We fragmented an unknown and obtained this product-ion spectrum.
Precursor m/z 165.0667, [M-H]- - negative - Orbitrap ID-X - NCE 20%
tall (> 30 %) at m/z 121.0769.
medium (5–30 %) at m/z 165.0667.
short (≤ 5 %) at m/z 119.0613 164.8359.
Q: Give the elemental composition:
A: C8H10N2O2
Q: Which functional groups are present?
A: carboxylic acid, pyrazole
Q: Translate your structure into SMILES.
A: O=C(O)c1n[nH]c2c1CCCC2
